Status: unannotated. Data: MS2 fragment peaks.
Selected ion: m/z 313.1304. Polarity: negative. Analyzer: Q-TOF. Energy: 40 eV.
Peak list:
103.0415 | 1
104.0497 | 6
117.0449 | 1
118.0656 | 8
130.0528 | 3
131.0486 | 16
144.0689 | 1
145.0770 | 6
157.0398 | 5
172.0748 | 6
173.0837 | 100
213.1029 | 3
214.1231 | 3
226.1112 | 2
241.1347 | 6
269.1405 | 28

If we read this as [M-H]-, the neutral should be 313.1304 + 1.0073 = 314.1377 Da.
40 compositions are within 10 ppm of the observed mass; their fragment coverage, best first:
C16H18N4O3 -0.7 ppm, 100%
C10H19N8O2P +2.6 ppm, 100%
C9H15FN10O2 +4.2 ppm, 100%
C13H19FN4O4 -4.3 ppm, 96%
Equal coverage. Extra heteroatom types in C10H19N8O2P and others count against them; C16H18N4O3 stands (-0.7 ppm, RDBE 10).
Taking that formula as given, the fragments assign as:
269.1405 C15H17N4O-, loss of carbon dioxide (CO2)
173.0837 C9H9N4-, loss of C7H8O3
172.0748 C11H10NO-, loss of C5H7N3O2
131.0486 C9H7O-, loss of C7H10N4O2
118.0656 C8H8N-, loss of C8H9N3O3
Parts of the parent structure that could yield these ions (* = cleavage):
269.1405 *C1CCC(C(=O)Nc2ccc(-c3nc(C)n[nH]3)cc2)C1
173.0837 *Nc1ccc(-c2nc(C)n[nH]2)cc1
Best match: c1cc(-c2nc(C)n[nH]2)ccc1NC(=O)C1CCC(C(=O)O)C1 [C16H18N4O3]
